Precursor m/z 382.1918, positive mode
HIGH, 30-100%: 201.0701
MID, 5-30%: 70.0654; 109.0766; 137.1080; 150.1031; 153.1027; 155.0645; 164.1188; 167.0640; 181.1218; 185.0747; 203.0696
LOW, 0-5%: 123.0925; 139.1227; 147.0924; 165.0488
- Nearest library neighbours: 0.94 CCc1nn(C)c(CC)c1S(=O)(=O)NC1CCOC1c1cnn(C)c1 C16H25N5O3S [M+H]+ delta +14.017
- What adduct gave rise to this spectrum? [M+H]+
- Determine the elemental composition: C17H27N5O3S
- What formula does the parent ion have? C17H28N5O3S+
- Major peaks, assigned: 185.0747 C8H13N2OS+, 164.1188 C9H14N3+, 155.0645 C7H11N2S+, 153.1027 C8H13N2O+, 150.1031 C8H12N3+, 137.1080 C8H13N2+, 109.0766 C6H9N2+, 70.0654 C4H8N+
- Predicted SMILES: CCc1nn(C)c(CC)c1S(=O)(=O)NC1CCOC1c1cnn(CC)c1
- Which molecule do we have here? 3,5-diethyl-N-[(2R,3S)-2-(1-ethyl-1H-pyrazol-4-yl)oxolan-3-yl]-1-methyl-1H-pyrazole-4-sulfonamide
- Instrument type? Bruker timsTOF Pro 2
- Collision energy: 40 eV
- Collision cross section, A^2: 193.2
